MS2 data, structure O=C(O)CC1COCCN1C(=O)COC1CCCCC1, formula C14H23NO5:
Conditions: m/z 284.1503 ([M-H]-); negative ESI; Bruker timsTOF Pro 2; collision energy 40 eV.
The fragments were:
83.0132 74
100.0404 23
144.0663 999
157.0870 74
